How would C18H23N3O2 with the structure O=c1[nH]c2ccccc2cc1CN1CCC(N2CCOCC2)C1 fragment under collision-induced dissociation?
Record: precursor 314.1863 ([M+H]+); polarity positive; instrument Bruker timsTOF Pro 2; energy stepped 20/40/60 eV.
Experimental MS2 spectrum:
314.1868:87
286.1583:3
227.1169:4
158.0605:100
157.1326:3
130.0654:55
128.0952:11
128.0490:4
115.0550:6
103.0544:9
77.0389:2
Ion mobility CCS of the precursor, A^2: 174.9
